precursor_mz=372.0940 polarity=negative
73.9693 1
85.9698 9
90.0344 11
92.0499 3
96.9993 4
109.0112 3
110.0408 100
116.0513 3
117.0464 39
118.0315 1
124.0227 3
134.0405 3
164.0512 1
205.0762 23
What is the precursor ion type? [M-H]-. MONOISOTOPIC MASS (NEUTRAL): 373.1009. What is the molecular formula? C17H16FN5O2S. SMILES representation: CC(C(=O)Nc1ccccc1F)S(=O)Cc1nnnn1-c1ccccc1. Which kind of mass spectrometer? Bruker timsTOF Pro 2. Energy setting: 60 eV. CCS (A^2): 177.4.
